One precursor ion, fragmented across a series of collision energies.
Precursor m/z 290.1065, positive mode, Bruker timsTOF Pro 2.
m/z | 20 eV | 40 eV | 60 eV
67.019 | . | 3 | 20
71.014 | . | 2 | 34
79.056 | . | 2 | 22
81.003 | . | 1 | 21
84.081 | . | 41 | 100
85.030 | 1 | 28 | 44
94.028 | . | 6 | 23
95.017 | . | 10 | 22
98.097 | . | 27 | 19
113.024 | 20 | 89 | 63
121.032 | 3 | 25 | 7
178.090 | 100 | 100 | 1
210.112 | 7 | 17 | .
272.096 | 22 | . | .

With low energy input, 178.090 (C7H16NO2S+) is the prominent product ion; with high energy input, 84.081 (C5H10N+) is.
Which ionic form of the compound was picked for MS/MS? [M+H]+
Interpreted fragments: 272.096 C12H18NO4S+; 210.112 C11H16NO3+; 178.090 C7H16NO2S+; 121.032 C4H9O2S+; 113.024 C5H5O3+; 98.097 C6H12N+; 95.017 C2H7O2S+; 94.028 C5H4NO+
From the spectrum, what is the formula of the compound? C12H19NO5S
Enter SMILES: CC(CS(C)(=O)=O)N(C(=O)C1CC1C(=O)O)C1CC1
Proposed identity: 2-[cyclopropyl(1-methanesulfonylpropan-2-yl)carbamoyl]cyclopropane-1-carboxylic acid
